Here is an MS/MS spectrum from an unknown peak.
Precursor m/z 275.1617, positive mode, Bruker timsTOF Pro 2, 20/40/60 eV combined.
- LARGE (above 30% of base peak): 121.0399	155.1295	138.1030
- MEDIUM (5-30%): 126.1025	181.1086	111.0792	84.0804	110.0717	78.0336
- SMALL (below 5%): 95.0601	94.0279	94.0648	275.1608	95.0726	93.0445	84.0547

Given [M+H]+, one obtains M = 275.1617 - 1.0073 = 274.1544 Da.
The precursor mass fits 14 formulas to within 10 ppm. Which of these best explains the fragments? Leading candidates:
C13H18N6O +0.8 ppm, 100%
C10H19FN6O2 -3.4 ppm, 64%
C11H23N4O2P -5.2 ppm, 64%
C12H22N2O5 +5.7 ppm, 60%
Consensus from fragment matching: C13H18N6O (+0.8 ppm error, RDBE 8).
Peak-by-peak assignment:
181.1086 C8H13N4O+, loss of C5H6N2
155.1295 C7H15N4+, loss of C6H4N2O
138.1030 C7H12N3+, loss of C6H7N3O
126.1025 C6H12N3+, loss of C7H7N3O
121.0399 C6H5N2O+, loss of C7H14N4
Final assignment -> 3-{[4-methyl-5-(propan-2-yl)-4H-1,2,4-triazol-3-yl]methyl}-1-(pyridin-3-yl)urea, C13H18N6O, CC(C)c1nnc(CNC(=O)Nc2cccnc2)n1C
